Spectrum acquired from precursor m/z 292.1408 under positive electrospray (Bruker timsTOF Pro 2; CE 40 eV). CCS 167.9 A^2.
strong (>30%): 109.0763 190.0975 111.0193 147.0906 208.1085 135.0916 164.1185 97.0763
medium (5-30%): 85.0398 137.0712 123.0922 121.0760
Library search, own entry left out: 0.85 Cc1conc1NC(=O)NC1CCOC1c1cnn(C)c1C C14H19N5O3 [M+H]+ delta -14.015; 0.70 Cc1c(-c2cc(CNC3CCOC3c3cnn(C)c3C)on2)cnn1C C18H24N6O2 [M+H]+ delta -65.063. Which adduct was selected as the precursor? [M+H]+. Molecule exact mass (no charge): 291.1331. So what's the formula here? C13H17N5O3. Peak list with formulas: 208.1085 C10H14N3O2+; 190.0975 C10H12N3O+; 164.1185 C9H14N3+; 147.0906 C9H11N2+; 135.0916 C8H11N2+; 111.0193 C4H3N2O2+; 109.0763 C6H9N2+; 97.0763 C5H9N2+. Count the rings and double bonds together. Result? 8. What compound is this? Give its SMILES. Cc1c(C2OCCC2NC(=O)Nc2ccon2)cnn1C.
